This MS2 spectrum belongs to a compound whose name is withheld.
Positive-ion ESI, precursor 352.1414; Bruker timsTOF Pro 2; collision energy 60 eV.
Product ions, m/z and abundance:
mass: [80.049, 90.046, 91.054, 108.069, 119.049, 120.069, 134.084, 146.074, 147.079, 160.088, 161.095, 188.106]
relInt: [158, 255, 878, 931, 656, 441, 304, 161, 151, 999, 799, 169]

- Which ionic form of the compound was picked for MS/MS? [M+H]+
- Give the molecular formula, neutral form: C18H17N5O3
- Any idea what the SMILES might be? c1c(C(=O)Nc2ccc(-n3nc(C)cc3C)nc2)ccc(C)c1[N+](=O)[O-]
